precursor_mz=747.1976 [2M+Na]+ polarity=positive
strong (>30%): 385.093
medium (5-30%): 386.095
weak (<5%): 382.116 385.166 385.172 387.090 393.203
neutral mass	362.1033
formula	C18H19ClN2O4
fragments	385.093 C18H19ClN2NaO4+
instrument	Bruker timsTOF Pro 2
collision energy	20 eV
ccs	264.6
